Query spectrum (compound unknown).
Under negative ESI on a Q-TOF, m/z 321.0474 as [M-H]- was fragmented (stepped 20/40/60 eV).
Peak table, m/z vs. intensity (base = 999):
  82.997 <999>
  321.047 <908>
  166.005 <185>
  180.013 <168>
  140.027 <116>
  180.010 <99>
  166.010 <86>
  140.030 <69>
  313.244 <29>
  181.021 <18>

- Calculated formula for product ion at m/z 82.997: C4H3S-
- What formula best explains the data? C15H15ClN2O2S
- double_bond_equivalents: 9
- Identify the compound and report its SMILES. O=C(Nc1ccc(C)c(Cl)c1)C(=O)N(C)Cc1cccs1
